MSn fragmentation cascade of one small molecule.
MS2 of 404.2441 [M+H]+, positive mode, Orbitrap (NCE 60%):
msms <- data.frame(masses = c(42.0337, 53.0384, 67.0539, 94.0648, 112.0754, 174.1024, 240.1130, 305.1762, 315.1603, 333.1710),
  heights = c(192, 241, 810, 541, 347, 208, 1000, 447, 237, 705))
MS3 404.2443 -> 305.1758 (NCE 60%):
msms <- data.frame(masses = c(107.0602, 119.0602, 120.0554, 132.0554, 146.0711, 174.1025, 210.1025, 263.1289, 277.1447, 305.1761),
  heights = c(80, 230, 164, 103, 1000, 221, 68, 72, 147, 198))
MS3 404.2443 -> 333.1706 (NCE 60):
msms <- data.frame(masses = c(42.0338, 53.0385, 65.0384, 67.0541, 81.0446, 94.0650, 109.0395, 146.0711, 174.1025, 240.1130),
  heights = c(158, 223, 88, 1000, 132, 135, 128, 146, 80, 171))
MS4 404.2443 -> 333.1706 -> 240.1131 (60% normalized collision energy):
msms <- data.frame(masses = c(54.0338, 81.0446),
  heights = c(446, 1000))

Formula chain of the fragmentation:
C24H30N5O+ -(C5H9NO)-> C19H21N4+
C24H30N5O+ -(C4H9N)-> C20H21N4O+
FORMULA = C24H29N5O
SMILES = C1(C(=O)NCC2CC2)CCCN(c2nccn3nc(-c4ccc(C)cc4C)cc23)C1
